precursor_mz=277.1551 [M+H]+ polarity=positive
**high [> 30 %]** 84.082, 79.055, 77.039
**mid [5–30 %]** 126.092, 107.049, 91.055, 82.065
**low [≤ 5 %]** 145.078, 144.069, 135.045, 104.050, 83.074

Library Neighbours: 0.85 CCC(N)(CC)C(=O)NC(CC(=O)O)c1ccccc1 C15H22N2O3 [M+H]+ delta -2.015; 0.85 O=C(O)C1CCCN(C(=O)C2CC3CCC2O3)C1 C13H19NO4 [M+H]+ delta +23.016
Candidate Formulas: C15H20N2O3 (+1.6 ppm), C10H21ClN6O (+4.7 ppm), C10H20F4N2O2 (+6.3 ppm), C13H17FN6 (-7.4 ppm), C15H20F4 (-8.3 ppm); 13 CHNOPSFCl formulas within 10 ppm
Formula: C15H20N2O3
Fragments: 107.049 C7H7O+, 91.055 C7H7+, 84.082 C5H10N+, 79.055 C6H7+, 77.039 C6H5+
Smiles: CC(=O)NC1CCCN(C(C(=O)O)c2ccccc2)C1
Name: 2-(3-acetamidopiperidin-1-yl)-2-phenylacetic acid
Instrument: Bruker timsTOF Pro 2
Collision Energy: 60 eV
Ccs: 161.9
